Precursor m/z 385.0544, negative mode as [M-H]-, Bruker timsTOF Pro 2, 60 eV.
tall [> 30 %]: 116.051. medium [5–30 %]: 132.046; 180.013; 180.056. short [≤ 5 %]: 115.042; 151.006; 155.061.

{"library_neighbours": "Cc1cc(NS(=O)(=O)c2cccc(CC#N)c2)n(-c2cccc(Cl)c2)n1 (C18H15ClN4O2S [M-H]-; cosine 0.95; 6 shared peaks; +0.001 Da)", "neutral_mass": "386.0604", "candidate_formulas": "C18H15ClN4O2S (+3.2 ppm), C24H15FS2 (+4.5 ppm), C15H25Cl2O3PS (-5.8 ppm), C13H15ClF4N4OS (+6.6 ppm); 213 CHNOPSFCl formulas within 10 ppm", "formula": "C18H15ClN4O2S", "fragments": "180.013 C8H6NO2S-; 155.061 C10H7N2-; 116.051 C8H6N-", "smiles": "Cc1cc(NS(=O)(=O)c2cccc(CC#N)c2)n(-c2ccc(Cl)cc2)n1"}
